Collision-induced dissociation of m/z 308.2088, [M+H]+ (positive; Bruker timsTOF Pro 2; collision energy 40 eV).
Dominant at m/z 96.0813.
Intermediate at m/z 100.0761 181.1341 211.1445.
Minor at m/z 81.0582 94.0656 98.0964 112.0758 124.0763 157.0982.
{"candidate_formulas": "C15H25N5O2 (+2.3 ppm), C10H26ClN9 (+5.1 ppm), C10H23F2N9 (-9.5 ppm); 9 CHNOPSFCl formulas within 10 ppm", "formula": "C15H25N5O2", "smiles": "Cc1nc(C)n(C2CCCN(CC(=O)N3CCOCC3)C2)n1"}
